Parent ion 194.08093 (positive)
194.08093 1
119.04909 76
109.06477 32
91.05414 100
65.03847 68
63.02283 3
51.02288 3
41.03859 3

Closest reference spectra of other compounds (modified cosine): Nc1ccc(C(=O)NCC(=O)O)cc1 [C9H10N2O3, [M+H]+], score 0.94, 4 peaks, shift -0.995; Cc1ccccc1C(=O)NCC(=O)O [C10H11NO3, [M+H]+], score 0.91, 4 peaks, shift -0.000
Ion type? [M+H]+
So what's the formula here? C10H11NO3
Identify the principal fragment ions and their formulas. 119.04909 C8H7O+; 91.05414 C7H7+
Which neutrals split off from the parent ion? C2H5NO2 (glycine) to 119.04909
Which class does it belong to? Organic acids and derivatives / Carboxylic acids and derivatives
Deduced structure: Cc1cccc(C(=O)NCC(=O)O)c1
Putative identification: 3-Methylhippuric acid
Instrument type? Orbitrap ID-X, MSn scans merged into one pseudo-MS2
Collision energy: NCE 15/20/40/60 merged
